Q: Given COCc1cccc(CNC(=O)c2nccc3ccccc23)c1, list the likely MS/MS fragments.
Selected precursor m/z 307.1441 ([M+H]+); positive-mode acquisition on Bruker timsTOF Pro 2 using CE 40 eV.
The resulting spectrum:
strong (>30%): 105.0704 [C8H9+] 128.0501 [C9H6N+]
medium (5-30%): 77.0395 [C6H5+] 79.0551 [C6H7+] 103.0547 [C8H7+] 119.0735 [C8H9N+] 230.0970 258.0926 [C18H12NO+]
weak (<5%): 91.0546 [C7H7+] 118.0657 [C8H8N+] 121.0650 [C8H9O+] 135.0810 [C9H11O+] 146.0606 [C9H8NO+] 218.0968 229.0892 247.1239 [C17H15N2+]
